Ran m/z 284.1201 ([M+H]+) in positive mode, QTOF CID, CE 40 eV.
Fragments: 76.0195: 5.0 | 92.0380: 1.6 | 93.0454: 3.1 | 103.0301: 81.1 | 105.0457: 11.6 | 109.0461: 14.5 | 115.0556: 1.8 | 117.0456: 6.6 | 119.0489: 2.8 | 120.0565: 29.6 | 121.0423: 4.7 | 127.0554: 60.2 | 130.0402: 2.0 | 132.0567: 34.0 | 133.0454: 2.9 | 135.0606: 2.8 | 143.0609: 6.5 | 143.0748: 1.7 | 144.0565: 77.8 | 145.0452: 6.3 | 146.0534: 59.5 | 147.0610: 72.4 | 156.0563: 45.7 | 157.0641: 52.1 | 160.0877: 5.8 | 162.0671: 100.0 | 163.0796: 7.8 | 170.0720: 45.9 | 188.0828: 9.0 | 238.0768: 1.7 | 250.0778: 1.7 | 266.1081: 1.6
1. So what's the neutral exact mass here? 283.1121
2. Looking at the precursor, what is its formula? C16H15FN3O+
3. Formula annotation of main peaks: 188.0828 C10H10N3O+; 163.0796 C10H10FN+; 162.0671 C8H8N3O+; 147.0610 C10H8F+; 146.0534 C10H7F+; 145.0452 C10H6F+; 143.0609 C9H7N2+; 109.0461 C7H6F+
4. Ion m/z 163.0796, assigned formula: C10H10FN+
5. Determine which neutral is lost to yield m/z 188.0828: C6H5F
6. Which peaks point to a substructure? 109.0461 = fluorobenzyl
7. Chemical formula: C16H14FN3O
8. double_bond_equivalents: 11
9. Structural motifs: alcohol; nitrile; benzene ring; pyridine; pyrrolidine; aryl fluoride
10. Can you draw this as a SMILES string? N#Cc1ccnc(N2CC(O)CC2c2ccc(F)cc2)c1
